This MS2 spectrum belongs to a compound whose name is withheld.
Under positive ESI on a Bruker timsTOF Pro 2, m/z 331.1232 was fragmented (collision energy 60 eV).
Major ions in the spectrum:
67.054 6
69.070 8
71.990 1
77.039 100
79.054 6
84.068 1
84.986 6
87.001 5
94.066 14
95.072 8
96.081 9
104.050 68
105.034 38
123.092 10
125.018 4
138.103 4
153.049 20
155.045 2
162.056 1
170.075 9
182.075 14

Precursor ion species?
[M+H]+
What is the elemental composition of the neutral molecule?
C16H18N4O2S
Putative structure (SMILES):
O=C(CSc1nnc(C2CCCC2)[nH]1)NC(=O)c1ccccc1
